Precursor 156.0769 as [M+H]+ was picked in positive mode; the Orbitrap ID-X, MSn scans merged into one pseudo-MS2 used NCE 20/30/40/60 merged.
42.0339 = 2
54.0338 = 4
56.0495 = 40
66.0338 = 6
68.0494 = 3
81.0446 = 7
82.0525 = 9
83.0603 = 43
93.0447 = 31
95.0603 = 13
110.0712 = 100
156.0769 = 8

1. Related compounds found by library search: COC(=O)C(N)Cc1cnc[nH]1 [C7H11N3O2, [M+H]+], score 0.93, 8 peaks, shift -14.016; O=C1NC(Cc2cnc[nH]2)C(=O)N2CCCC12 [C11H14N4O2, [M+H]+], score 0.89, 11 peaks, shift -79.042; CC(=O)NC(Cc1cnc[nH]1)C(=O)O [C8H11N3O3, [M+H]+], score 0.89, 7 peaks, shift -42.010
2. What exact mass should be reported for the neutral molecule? 155.0695
3. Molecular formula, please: C6H9N3O2
4. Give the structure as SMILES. C(c1cnc[nH]1)C(N)C(=O)O
5. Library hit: L-histidine
